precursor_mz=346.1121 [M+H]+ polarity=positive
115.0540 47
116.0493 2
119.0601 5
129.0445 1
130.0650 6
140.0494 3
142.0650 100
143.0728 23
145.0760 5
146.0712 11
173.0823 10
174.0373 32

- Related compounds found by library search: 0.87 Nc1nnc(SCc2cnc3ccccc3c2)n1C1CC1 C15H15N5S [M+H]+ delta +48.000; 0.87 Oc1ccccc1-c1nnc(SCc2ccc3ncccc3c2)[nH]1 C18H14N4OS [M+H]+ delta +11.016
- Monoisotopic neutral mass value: 345.1048
- Which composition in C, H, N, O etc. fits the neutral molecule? C19H15N5S
- Major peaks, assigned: 174.0373 C10H8NS+, 173.0823 C9H9N4+, 143.0728 C10H9N+, 142.0650 C10H8N+, 130.0650 C9H8N+
- Anyone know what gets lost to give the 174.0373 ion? C9H8N4
- Substructures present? thioether; benzene ring; pyridine; imidazole
- SMILES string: Cn1c2ccccc2n2c(SCc3cnc4ccccc4c3)nnc12
- MS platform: Orbitrap ID-X
- Energy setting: NCE 60
